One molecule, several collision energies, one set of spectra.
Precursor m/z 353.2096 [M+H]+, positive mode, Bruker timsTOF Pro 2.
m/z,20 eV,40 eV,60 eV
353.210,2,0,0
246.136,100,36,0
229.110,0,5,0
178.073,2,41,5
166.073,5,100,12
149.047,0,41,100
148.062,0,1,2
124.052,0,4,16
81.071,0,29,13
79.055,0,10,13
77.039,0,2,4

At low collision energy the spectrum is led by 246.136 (C12H16N5O+); at high energy, 149.047 (C6H5N4O+) takes over.
1. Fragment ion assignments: 246.136 C12H16N5O+, 178.073 C7H8N5O+, 166.073 C6H8N5O+, 149.047 C6H5N4O+, 81.071 C6H9+, 79.055 C6H7+
2. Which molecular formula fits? C19H24N6O
3. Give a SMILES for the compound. Cc1ccccc1NC1(CNc2nc3c(cnn3C)c(=O)[nH]2)CCCC1
4. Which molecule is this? 1-methyl-6-[({1-[(2-methylphenyl)amino]cyclopentyl}methyl)amino]-1H,4H,5H-pyrazolo[3,4-d]pyrimidin-4-one
